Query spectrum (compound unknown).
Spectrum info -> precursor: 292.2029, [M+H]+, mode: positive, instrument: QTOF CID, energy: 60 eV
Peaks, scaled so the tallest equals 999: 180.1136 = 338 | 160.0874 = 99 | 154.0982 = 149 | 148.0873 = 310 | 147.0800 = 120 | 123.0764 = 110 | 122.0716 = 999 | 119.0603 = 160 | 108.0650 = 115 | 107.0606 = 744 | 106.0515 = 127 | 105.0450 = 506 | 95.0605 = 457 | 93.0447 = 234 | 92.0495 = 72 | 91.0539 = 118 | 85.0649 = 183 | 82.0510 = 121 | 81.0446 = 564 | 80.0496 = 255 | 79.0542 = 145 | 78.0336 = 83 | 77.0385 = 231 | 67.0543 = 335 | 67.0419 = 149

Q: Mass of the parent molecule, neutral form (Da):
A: 291.1947
Q: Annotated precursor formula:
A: C16H26N3O2+
Q: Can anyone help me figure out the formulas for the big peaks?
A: 180.1136 C9H14N3O+, 122.0716 C6H8N3+, 107.0606 C6H7N2+, 105.0450 C6H5N2+, 95.0605 C5H7N2+
Q: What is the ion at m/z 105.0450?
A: C6H5N2+
Q: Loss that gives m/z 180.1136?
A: C7H12O
Q: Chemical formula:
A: C16H25N3O2
Q: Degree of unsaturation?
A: 6
Q: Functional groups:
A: methoxy, aniline nitrogen, pyrimidine
Q: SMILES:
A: COCc1nc(C)cc(NC2CCOC3(CCCC3)C2)n1
